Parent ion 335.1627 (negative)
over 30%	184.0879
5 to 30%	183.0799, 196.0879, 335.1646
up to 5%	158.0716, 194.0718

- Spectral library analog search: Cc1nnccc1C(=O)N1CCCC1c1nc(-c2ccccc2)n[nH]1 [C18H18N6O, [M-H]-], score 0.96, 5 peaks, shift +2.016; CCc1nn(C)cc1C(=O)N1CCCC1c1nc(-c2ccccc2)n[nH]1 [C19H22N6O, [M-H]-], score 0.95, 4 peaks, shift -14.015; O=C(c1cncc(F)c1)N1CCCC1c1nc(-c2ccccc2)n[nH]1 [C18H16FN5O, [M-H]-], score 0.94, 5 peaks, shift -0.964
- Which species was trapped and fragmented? [M-H]-
- Neutral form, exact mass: 336.1699
- Which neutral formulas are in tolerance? C18H20N6O (+0.3 ppm), C17H30ClFOS (+2.9 ppm), C16H25N4O2P (-4.6 ppm), C10H24F4N6S (-5.8 ppm), C12H25ClN6O3 (+6.9 ppm); 40 CHNOPSFCl formulas within 10 ppm
- Which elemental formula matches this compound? C18H20N6O
- Fragment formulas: 196.0879 C12H10N3-; 184.0879 C11H10N3-; 158.0716 C9H8N3-
- Resolved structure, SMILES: Cc1cc(C(=O)N2CCCC2c2nc(-c3ccccc3)n[nH]2)nn1C
- MS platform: Bruker timsTOF Pro 2
- CE: 40 eV
- Collision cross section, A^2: 182.3
